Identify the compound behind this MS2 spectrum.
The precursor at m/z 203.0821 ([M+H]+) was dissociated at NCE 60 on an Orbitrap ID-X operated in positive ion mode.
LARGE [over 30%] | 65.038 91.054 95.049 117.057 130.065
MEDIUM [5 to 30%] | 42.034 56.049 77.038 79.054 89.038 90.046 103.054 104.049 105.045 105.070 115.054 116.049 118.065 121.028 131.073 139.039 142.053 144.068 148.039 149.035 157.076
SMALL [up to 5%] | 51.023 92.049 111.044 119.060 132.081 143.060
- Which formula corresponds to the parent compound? C11H10N2O2
- Elucidated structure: Cc1cnn(-c2ccc(C(=O)O)cc2)c1
